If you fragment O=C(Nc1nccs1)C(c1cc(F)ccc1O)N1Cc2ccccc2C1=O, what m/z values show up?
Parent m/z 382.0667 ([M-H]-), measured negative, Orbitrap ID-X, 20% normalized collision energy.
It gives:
large (over 30%) | 99.0018 [C3H3N2S-]	282.0562
small (up to 5%) | 249.0131	382.0655 [C19H13FN3O3S-]
